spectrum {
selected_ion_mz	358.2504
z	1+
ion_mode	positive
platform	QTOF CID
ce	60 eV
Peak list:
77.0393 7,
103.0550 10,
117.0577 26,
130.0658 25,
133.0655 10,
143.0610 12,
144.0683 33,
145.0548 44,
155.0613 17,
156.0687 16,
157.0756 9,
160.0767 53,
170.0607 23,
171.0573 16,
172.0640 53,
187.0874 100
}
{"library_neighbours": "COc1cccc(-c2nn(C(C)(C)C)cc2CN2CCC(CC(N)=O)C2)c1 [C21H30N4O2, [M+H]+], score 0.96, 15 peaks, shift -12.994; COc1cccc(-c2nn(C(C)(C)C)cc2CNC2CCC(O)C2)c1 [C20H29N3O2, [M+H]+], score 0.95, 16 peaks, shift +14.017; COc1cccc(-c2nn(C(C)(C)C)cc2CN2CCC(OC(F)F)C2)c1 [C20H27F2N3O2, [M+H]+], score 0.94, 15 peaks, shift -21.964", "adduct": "[M+H]+", "formula": "C21H31N3O2", "fragments": "187.0874 C11H11N2O+; 172.0640 C10H8N2O+; 144.0683 C9H8N2+", "diagnostic_ions": "77.0393 = phenyl", "groups": "alcohol; methoxy; tertiary amine; benzene ring; pyrrolidine; pyrazole", "smiles": "C1C(CO)C(C)CN1Cc1cn(C(C)(C)C)nc1-c1cccc(OC)c1"}
